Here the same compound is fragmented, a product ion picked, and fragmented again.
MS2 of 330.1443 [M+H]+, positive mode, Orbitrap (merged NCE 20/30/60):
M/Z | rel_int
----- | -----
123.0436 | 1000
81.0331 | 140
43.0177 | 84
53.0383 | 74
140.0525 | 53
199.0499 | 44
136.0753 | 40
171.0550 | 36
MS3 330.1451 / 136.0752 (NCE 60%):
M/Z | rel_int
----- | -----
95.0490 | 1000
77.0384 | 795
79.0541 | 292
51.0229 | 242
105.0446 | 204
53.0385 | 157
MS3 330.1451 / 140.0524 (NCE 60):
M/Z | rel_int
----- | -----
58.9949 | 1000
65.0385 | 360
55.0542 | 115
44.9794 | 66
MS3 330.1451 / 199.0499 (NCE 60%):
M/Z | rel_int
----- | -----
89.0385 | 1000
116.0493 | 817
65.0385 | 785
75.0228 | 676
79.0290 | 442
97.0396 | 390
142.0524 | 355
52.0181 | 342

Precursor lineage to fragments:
C17H20N3O4+, minus C9H10N2O3 gives C8H10NO+
C17H20N3O4+, minus C6H13NO2 gives C11H7N2O2+
{"formula": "C17H19N3O4", "smiles": "Cc1cc(C(=O)N2CCN(C(=O)c3ncccc3O)CC2)c(C)o1", "name": "2-[4-(2,5-dimethylfuran-3-carbonyl)piperazine-1-carbonyl]pyridin-3-ol"}
